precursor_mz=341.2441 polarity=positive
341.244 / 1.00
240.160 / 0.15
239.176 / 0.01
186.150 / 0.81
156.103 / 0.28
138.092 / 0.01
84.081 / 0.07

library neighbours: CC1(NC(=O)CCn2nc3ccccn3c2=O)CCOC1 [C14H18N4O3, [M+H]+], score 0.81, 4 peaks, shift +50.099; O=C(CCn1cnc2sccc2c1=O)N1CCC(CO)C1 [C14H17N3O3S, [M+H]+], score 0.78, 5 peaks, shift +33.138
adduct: [M+H]+
formula: C18H32N2O4
diagnostic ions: 84.081 = tetrahydropyridinium (piperidine type)
smiles: CC(C)(C)C(=O)NCCC(=O)N1CCC(OCC2CCCO2)CC1
instrument: Bruker timsTOF Pro 2
collision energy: 20 eV
ccs: 188.8
